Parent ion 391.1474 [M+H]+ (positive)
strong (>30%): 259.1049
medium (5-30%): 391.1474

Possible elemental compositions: C15H18N8O5 (+0.3 ppm), C14H24FN6O2PS (-0.5 ppm), C13H27ClN2O9 (-1.0 ppm), C15H21ClF2N6O2 (+4.8 ppm), C14H30O8S2 (+4.9 ppm); 70 CHNOPSFCl formulas within 5 ppm. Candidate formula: C15H18N8O5. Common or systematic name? Regadenoson. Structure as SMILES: CNC(=O)c1cnn(-c2nc(N)c3ncn(C4OC(CO)C(O)C4O)c3n2)c1. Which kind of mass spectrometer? Orbitrap ID-X. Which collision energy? NCE 20%.
